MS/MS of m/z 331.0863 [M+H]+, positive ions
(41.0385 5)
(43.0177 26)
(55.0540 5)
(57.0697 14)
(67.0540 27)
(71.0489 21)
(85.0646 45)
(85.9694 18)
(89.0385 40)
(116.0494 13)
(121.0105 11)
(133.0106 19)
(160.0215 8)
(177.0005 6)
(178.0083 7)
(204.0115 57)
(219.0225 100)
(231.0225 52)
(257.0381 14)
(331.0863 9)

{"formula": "C15H14N4O3S", "precursor_ion": "C15H15N4O3S+", "fragments": "85.0646 C5H9O+, 67.0540 C5H7+, 43.0177 C2H3O+", "diagnostic_ions": "57.0697 = butyl cation", "groups": "benzene ring", "smiles": "c1ccc2c(Sc3nnnn3CC3CCCO3)cc(=O)oc2c1", "instrument": "Orbitrap ID-X, MSn scans merged into one pseudo-MS2", "collision_energy": "stepped or merged NCE 15/20/40/60"}
